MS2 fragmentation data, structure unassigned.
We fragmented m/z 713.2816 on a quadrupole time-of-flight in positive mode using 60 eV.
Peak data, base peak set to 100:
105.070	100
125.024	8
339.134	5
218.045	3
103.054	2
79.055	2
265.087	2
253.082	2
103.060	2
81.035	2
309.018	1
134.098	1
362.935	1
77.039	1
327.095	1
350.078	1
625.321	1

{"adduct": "[2M+H]+", "formula": "C19H20N2O5", "smiles": "Cc1ccc(CN2CC(C(=O)NCc3ccc(C(=O)O)o3)CC2=O)cc1"}
